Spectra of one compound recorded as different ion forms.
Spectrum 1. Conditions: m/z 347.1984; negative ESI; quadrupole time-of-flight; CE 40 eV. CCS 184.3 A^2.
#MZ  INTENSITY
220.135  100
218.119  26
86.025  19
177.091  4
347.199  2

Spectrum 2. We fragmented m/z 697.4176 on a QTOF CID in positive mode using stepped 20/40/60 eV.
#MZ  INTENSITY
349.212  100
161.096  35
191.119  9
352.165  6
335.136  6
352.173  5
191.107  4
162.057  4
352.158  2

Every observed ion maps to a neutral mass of 348.2057 from 347.1984 as [M-H]-; 348.2052 from 697.4176 as [2M+H]+.
{"formula": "C19H28N2O4", "fragments": "from the [2M+H]+ precursor, 349.212 C19H29N2O4+, 161.096 C11H13O+", "smiles": "CN(CC(=O)O)CC1CN(C(=O)c2ccccc2C(C)(C)C)CCO1", "name": "2-({[4-(2-tert-butylbenzoyl)morpholin-2-yl]methyl}(methyl)amino)acetic acid"}
